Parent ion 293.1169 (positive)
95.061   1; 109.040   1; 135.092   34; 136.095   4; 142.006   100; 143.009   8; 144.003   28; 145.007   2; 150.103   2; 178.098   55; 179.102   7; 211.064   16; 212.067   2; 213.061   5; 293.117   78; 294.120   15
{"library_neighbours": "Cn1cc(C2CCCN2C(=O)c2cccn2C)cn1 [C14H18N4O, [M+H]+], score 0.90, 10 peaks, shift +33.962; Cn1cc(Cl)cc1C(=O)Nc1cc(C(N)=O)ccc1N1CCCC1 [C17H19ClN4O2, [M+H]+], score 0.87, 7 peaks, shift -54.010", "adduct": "[M+H]+", "formula": "C14H17ClN4O", "fragments": "211.064 C10H12ClN2O+, 178.098 C9H12N3O+, 142.006 C6H5ClNO+, 135.092 C8H11N2+", "smiles": "Cn1cc(C2CCCN2C(=O)c2cc(Cl)cn2C)cn1", "instrument": "Bruker timsTOF Pro 2", "collision_energy": "20 eV", "ccs": "174.5"}
